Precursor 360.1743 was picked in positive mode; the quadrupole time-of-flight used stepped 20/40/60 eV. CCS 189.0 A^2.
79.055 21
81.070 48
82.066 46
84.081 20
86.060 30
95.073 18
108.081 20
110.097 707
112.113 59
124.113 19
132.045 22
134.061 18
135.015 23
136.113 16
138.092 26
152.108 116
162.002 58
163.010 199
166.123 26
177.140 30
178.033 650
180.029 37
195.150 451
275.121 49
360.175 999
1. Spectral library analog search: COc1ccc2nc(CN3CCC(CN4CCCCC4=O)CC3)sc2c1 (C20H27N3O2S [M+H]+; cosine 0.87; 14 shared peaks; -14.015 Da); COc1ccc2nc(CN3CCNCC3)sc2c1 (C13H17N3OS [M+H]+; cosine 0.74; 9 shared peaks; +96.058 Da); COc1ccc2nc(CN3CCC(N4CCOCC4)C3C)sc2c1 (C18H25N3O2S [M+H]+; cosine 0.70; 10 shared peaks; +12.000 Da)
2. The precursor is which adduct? [M+H]+
3. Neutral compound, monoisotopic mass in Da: 359.1667
4. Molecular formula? C19H25N3O2S
5. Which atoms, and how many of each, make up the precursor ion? C19H26N3O2S+
6. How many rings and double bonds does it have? 9
7. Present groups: lactam; methoxy; tertiary amine; benzene ring; thiazole
8. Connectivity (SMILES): C1CC(=O)N(C2CCCN(Cc3nc4ccc(OC)cc4s3)CC2)C1
